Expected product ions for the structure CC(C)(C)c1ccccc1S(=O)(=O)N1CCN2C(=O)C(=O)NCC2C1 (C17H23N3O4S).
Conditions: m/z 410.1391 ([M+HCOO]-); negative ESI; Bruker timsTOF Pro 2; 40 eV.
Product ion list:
197.062,15.3 | 197.065,100.0 <C10H13O2S-> |
204.042,63.8 | 204.046,70.4 |
336.141,10.5 <C16H22N3O3S->
Ion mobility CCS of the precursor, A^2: 193.4
